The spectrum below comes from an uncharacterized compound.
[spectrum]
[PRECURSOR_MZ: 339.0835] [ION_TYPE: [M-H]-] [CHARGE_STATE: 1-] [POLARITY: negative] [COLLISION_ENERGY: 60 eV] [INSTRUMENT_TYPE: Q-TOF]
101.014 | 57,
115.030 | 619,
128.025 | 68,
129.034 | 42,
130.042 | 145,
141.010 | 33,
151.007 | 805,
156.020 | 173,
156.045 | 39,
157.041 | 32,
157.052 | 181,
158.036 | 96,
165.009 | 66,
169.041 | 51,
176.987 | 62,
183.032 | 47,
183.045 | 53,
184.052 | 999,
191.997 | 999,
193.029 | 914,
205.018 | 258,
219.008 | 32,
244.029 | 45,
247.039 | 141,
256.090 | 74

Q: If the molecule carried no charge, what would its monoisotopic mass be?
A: 340.0902
Q: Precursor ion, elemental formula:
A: C15H14ClF2N4O-
Q: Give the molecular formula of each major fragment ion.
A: 247.039 C11H8ClN4O-; 193.029 C8H6ClN4-; 184.052 C10H6N3O-; 183.032 C9H3N4O-; 157.052 C8H5N4-
Q: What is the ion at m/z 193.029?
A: C8H6ClN4-
Q: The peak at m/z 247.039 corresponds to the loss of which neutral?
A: C4H6F2
Q: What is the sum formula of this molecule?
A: C15H15ClF2N4O
Q: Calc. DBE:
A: 9
Q: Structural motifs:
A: amide; benzene ring; aryl chloride
Q: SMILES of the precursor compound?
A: c1(NC(=O)C2CCC(F)(F)CC2)ccc(-n2cncn2)c(Cl)c1
Q: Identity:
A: N-[3-chloro-4-(1H-1,2,4-triazol-1-yl)phenyl]-4,4-difluorocyclohexane-1-carboxamide
